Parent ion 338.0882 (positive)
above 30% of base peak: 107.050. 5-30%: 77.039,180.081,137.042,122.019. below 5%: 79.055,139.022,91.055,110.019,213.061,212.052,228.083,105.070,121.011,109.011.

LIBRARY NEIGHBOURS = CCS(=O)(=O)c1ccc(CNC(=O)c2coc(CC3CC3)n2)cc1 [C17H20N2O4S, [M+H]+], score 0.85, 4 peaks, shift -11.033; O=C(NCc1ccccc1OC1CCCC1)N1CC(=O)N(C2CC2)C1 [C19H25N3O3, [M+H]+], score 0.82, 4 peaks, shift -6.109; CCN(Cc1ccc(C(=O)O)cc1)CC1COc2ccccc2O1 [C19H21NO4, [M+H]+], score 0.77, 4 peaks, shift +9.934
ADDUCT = [M+H]+
FORMULA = C16H19NO3S2
SMILES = CCS(=O)(=O)c1ccccc1NCc1ccc(S(C)=O)cc1
INSTRUMENT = Bruker timsTOF Pro 2
COLLISION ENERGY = 60 eV
CCS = 165.1
